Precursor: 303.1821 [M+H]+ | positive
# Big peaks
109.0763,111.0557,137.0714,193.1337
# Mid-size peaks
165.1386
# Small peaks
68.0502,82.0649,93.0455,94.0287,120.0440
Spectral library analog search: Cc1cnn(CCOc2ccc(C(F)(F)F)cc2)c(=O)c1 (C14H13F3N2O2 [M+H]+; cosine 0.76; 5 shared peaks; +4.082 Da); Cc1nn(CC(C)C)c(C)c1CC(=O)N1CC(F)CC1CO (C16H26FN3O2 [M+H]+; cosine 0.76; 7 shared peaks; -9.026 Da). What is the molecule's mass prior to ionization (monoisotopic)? 302.1743. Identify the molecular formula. C16H22N4O2. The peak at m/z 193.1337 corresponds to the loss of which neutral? C5H6N2O. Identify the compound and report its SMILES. Cc1nn(CC(C)C)c(C)c1CC(=O)Nc1ncccc1O. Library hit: 2-[3,5-dimethyl-1-(2-methylpropyl)-1H-pyrazol-4-yl]-N-(3-hydroxypyridin-2-yl)acetamide. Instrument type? Bruker timsTOF Pro 2. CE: 40 eV. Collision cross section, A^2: 177.0.
